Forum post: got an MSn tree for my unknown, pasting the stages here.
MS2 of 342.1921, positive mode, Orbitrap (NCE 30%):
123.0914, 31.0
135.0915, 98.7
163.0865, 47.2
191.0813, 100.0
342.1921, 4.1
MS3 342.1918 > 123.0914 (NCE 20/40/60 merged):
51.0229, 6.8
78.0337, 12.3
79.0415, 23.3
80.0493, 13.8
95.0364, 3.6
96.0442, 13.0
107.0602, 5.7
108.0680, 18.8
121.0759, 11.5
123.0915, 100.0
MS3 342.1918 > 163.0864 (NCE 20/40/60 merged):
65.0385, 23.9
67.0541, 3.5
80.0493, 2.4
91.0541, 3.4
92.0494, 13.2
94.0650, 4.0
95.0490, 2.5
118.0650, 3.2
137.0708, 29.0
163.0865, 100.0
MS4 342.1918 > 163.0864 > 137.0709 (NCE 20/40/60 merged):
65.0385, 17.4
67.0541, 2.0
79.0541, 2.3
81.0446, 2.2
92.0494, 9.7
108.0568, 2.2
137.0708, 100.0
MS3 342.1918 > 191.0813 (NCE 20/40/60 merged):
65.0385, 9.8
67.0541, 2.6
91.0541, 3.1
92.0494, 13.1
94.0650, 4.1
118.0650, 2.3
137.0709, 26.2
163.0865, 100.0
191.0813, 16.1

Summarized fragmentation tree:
C18H24N5O2+ -(C11H13N3O2)-> C7H11N2+
C18H24N5O2+ -(C9H13N3O)-> C9H11N2O+ -(C2H2)-> C7H9N2O+
C18H24N5O2+ -(C8H13N3)-> C10H11N2O2+
Q: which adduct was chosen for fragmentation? [M+H]+
What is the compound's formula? C18H23N5O2
In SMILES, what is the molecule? CC(C(=O)NCc1cccnc1N(C)C)n1nc2c(cc1=O)CCC2
